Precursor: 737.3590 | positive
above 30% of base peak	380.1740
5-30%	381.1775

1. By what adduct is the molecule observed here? [2M+Na]+
2. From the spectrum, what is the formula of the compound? C23H23N3O
3. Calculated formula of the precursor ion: C46H46N6NaO2+
4. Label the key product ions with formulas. 380.1740 C23H23N3NaO+
5. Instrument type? Bruker timsTOF Pro 2
6. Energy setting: 20 eV
7. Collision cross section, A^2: 267.0
